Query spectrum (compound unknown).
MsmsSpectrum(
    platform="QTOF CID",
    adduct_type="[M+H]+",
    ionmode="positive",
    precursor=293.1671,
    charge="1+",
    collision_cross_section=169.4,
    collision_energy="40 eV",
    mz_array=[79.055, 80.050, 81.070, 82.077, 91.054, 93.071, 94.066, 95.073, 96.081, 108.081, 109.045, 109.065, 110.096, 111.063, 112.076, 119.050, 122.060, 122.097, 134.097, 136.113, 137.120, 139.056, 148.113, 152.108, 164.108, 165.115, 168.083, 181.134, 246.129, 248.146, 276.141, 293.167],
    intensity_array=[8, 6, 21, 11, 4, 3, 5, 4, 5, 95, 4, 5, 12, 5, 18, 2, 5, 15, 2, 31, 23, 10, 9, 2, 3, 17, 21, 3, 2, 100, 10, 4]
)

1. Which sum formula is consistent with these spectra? C16H21FN2O2
2. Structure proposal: NC(=O)C12CCCC1CN(CCOc1ccc(F)cc1)C2
